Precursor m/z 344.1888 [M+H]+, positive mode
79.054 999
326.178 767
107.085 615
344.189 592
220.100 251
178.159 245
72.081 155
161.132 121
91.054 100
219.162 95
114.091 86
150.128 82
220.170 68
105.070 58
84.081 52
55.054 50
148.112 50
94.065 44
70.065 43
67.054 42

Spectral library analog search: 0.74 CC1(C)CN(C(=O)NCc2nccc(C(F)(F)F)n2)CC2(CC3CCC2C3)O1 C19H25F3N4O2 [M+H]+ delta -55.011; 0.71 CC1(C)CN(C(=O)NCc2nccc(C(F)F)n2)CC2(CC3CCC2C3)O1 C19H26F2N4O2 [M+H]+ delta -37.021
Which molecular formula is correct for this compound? C17H29NO4S
Fragment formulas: 326.178 C17H28NO3S+, 220.100 C9H18NO3S+, 178.159 C12H20N+, 107.085 C8H11+, 79.054 C6H7+
Which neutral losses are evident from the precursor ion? H2O (water) to 326.178
Elucidated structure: C1C2CCC(C2)C12CN(C(=O)CS(=O)(=O)C(C)C)CC(C)(C)O2
Instrument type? Orbitrap ID-X
Which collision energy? merged NCE 20/30/60
